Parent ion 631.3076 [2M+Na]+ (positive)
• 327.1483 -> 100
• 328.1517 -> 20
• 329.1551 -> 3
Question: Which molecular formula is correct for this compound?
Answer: C17H21FN2O2
Question: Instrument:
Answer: Bruker timsTOF Pro 2
Question: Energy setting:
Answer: stepped 20/40/60 eV
Question: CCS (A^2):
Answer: 255.3
